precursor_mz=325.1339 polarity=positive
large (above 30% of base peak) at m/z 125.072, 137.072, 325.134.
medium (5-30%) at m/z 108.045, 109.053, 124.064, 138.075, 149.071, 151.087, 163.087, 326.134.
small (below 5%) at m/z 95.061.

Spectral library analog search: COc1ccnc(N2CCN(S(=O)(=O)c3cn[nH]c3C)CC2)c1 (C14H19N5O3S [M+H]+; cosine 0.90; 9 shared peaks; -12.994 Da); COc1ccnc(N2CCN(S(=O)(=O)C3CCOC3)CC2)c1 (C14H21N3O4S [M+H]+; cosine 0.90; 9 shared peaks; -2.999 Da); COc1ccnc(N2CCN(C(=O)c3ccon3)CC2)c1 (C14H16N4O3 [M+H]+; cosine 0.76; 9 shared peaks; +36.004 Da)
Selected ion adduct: [M+H]+
What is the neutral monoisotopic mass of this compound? 324.1256
Suggest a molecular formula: C14H20N4O3S
Deduce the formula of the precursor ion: C14H21N4O3S+
Which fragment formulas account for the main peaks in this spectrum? 151.087 C8H11N2O+, 137.072 C7H9N2O+, 125.072 C6H9N2O+, 124.064 C6H8N2O+, 108.045 C6H6NO+
Which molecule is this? 4-{[4-(4-methoxypyridin-2-yl)piperazin-1-yl]sulfonyl}butanenitrile
SMILES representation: COc1ccnc(N2CCN(S(=O)(=O)CCCC#N)CC2)c1
Which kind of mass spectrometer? Bruker timsTOF Pro 2
CE: stepped 20/40/60 eV
CCS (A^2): 170.0
